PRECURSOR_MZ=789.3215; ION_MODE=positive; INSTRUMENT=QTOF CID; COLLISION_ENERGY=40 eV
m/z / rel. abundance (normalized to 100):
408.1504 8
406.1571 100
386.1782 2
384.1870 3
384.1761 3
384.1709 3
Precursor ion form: [2M+Na]+. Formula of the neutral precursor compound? C21H25N3O2S.
